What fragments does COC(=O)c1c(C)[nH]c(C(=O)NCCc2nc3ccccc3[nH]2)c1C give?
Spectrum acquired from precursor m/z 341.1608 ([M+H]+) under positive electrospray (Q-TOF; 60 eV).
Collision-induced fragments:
Large, > 30 % | 145.0765 [C9H9N2+], 133.0765 [C8H9N2+], 92.0495 [C6H6N+]
Medium, 5–30 % | 180.0660 [C9H10NO3+], 148.0395 [C8H6NO2+], 132.0683 [C8H8N2+], 120.0446 [C7H6NO+]
Small, ≤ 5 % | 188.0825 [C10H10N3O+], 162.1027 [C9H12N3+], 150.0549 [C8H8NO2+], 131.0608 [C8H7N2+], 122.0601 [C7H8NO+], 119.0610 [C7H7N2+], 79.0180, 65.0384
CCS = 188.4
